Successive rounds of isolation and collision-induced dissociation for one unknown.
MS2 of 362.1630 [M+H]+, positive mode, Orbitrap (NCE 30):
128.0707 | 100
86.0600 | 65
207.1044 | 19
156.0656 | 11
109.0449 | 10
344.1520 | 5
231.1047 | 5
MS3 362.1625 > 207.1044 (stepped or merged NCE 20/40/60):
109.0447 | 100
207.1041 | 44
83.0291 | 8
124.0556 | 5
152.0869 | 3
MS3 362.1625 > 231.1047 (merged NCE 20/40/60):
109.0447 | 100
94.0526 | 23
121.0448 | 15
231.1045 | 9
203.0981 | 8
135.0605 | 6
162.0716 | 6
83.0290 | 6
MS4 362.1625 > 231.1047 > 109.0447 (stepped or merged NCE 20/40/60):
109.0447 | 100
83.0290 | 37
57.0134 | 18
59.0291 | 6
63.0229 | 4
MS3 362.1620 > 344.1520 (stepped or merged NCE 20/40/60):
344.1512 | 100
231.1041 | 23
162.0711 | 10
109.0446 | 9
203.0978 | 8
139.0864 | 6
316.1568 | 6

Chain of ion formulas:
C17H21FN5O3+ -(C7H9NO3)-> C10H12FN4+
C17H21FN5O3+ -(C5H9NO3)-> C12H12FN4+ -(C5H6N4)-> C7H6F+
C17H21FN5O3+ -(H2O)-> C17H19FN5O2+
FORMULA: C17H20FN5O3
SMILES: CC(=O)N1CC(O)CC1C(=O)Nc1nnn(Cc2ccccc2F)c1C
